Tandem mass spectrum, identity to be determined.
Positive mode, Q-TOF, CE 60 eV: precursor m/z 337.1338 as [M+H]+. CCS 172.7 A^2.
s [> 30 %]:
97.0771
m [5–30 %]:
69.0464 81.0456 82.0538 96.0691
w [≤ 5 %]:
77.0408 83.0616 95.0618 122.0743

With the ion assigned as [M+H]+, the free molecule has mass 337.1338 - 1.0073 = 336.1265.
Accurate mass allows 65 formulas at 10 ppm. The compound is C15H20N4O3S (+2.7 ppm, 8 rings plus double bonds).
So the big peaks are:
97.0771 C5H9N2+, loss of C10H12N2O3S
96.0691 C5H8N2+, loss of C10H13N2O3S
83.0616 C4H7N2+, loss of C11H14N2O3S
82.0538 C4H6N2+, loss of C11H15N2O3S
81.0456 C4H5N2+, loss of C11H16N2O3S
69.0464 C3H5N2+, loss of C12H16N2O3S
Fragment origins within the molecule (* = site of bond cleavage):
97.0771 *C1CN(*)CCN1C
83.0616 *C(*)c1ncc[nH]1
82.0538 *C(*)c1ncc[nH]1
81.0456 *C(*)c1ncc[nH]1
The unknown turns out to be 2-(1H-imidazol-2-yl)-4-(2-methoxybenzenesulfonyl)-1-methylpiperazine; its formula is C15H20N4O3S and its SMILES is COc1ccccc1S(=O)(=O)N1CCN(C)C(c2ncc[nH]2)C1.
